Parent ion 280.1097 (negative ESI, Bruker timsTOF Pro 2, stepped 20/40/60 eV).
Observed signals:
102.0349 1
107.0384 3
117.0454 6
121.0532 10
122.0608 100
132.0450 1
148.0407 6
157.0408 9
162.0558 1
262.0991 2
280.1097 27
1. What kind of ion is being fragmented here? [M-H]-
2. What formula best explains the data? C16H15N3O2
3. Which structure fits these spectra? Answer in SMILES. Cc1cccc(NC(=O)Cn2ncc3ccccc32)c1O
